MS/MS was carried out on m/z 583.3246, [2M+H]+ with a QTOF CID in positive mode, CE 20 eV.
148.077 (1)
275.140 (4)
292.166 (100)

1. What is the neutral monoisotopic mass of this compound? 291.1583
2. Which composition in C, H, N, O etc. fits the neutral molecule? C15H21N3O3
3. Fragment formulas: 292.166 C15H22N3O3+; 275.140 C15H19N2O3+
4. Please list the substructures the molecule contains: amide; secondary amine; benzene ring
5. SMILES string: c1cccc2c1C(C(=O)NCC(C)(C)C(N)=O)NCCO2
